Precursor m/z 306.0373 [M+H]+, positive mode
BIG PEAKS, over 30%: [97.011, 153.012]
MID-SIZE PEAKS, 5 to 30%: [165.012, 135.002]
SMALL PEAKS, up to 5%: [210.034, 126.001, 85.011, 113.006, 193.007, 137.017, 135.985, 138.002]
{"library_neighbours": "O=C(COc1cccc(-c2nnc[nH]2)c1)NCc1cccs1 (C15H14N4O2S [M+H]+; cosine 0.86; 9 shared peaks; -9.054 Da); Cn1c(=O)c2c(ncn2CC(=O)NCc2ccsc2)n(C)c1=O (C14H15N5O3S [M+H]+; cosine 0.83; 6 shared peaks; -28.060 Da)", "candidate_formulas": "C6H8F4N5O3P (-0.2 ppm), C13H11N3O2S2 (+2.5 ppm), C13H5F6NO (+8.2 ppm); 66 CHNOPSFCl formulas within 10 ppm", "formula": "C13H11N3O2S2", "fragments": "210.034 C8H8N3O2S+; 165.012 C7H5N2OS+; 153.012 C6H5N2OS+; 135.002 C6H3N2S+; 97.011 C5H5S+", "smiles": "O=C(Cn1cnc2ccsc2c1=O)NCc1cccs1", "instrument": "Bruker timsTOF Pro 2", "collision_energy": "40 eV", "ccs": "170.3"}
